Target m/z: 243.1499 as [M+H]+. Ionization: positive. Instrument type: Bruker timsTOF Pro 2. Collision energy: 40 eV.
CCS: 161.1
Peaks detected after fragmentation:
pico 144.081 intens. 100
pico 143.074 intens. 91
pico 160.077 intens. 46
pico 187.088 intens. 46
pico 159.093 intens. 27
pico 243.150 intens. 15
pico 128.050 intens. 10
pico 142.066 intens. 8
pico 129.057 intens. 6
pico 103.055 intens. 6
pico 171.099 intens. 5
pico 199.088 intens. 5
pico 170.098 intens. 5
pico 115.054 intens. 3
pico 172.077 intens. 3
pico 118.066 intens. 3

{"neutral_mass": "242.1419", "precursor_ion": "C15H19N2O+", "neutral_losses": "C4H8 (butene) to 187.088", "formula": "C15H18N2O", "groups": "amide; benzene ring; pyridine", "smiles": "Cc1cc(C(=O)NCC(C)C)c2ccccc2n1"}
